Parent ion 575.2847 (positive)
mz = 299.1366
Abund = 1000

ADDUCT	[2M+Na]+
FORMULA	C15H20N2O3
INSTRUMENT	Bruker timsTOF Pro 2
COLLISION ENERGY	20 eV
CCS	239.0
